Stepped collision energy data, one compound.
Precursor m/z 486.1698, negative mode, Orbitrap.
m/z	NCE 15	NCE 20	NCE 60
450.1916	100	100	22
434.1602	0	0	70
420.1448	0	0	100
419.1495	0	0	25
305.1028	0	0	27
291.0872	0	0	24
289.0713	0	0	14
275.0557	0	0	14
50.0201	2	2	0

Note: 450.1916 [C27H24N5O2-] is the top peak at low CE, replaced by 420.1448 [C25H18N5O2-] once the energy is high.
- Which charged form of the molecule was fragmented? [M+Cl]-
- Fragment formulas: 450.1916 C27H24N5O2-, 434.1602 C26H20N5O2-, 420.1448 C25H18N5O2-, 419.1495 C26H19N4O2-
- MolecularFormula: C27H25N5O2
- Which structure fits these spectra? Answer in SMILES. COc1ccc2c(Nc3cc(NC(=O)c4cccc(C(C)(C)C#N)c4)ccc3C)ncnc2c1
